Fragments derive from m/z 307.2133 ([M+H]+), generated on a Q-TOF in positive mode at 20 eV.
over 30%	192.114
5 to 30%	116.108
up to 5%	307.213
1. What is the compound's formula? C16H26N4O2
2. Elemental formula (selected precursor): C16H27N4O2+
3. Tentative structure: CCC1COCCN1C(=O)NC1CCCCC1n1cccn1
